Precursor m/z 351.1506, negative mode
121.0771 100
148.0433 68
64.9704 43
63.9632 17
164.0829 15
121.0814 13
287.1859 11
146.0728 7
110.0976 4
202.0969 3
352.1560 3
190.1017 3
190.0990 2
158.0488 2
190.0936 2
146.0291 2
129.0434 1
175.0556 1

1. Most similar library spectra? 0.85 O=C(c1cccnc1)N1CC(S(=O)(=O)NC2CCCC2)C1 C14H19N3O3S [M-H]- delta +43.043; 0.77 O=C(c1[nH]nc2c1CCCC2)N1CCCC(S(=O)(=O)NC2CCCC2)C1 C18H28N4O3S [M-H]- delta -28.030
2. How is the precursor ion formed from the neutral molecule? [M-H]-
3. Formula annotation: C16H24N4O3S
4. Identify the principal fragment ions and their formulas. 164.0829 C8H10N3O-, 148.0433 C5H10NO2S-, 121.0771 C7H9N2-, 64.9704 HO2S-, 63.9632 O2S-
5. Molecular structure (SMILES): CN(C)c1ccc(C(=O)N2CC(S(=O)(=O)NC3CCCC3)C2)cn1
6. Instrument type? Bruker timsTOF Pro 2
7. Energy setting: 40 eV
8. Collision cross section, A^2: 193.8
